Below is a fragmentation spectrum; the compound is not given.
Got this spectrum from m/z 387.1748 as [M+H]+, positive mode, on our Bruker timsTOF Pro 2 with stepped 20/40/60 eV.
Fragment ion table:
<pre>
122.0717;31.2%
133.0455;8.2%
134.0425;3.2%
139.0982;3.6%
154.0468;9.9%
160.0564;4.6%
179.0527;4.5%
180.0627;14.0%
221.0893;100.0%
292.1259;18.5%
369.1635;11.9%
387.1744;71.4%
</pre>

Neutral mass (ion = [M+H]+): 387.1748 - 1.0073 = 386.1675 Da.
97 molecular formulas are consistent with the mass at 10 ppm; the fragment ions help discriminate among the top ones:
C16H21F3N6O2 -0.7 ppm, 91%
C14H26N8OS2 +1.1 ppm, 92%
C19H20F2N6O +2.2 ppm, 96%
C13H22N8O6 +3.3 ppm, 94%
Selected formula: C19H20F2N6O (error +2.2 ppm, RDBE 12).
Consistent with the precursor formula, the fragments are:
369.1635 C19H19F2N6+, loss of water (H2O)
292.1259 C15H16F2N3O+, loss of C4H5N3
221.0893 C12H11F2N2+, loss of C7H10N4O
139.0982 C6H11N4+, loss of C13H10F2N2O
122.0717 C6H8N3+, loss of C13H13F2N3O
Assign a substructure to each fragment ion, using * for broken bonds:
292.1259 *CCNC(=O)Cc1c(C)nn(-c2ccc(F)cc2F)c1C
221.0893 *Cc1c(C)nn(-c2ccc(F)cc2F)c1C
139.0982 *NCCNc1ncccn1
122.0717 *CCNc1ncccn1
The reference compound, Cc1nn(-c2ccc(F)cc2F)c(C)c1CC(=O)NCCNc1ncccn1, has the formula C19H20F2N6O.
